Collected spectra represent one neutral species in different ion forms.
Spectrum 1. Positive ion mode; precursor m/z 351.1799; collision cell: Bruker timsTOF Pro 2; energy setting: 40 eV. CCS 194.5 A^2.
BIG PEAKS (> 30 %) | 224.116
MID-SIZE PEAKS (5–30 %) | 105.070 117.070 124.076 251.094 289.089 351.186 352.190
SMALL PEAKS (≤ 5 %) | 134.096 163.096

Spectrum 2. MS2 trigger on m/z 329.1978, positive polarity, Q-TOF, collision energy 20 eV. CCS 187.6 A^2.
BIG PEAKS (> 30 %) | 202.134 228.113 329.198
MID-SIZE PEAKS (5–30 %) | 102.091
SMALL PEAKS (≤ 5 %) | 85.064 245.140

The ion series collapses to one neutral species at 328.1907 from 351.1799 as [M+Na]+; 328.1905 from 329.1978 as [M+H]+.
formula: C18H24N4O2
fragments: from the [M+Na]+ precursor, 251.094 C14H11N4O+; 224.116 C12H15N3Na+; 163.096 C6H12N4Na+; 105.070 C8H9+
smiles: C1(CNC(=O)Nc2cc(C)n(-c3cc(C)cc(C)c3)n2)CCCO1
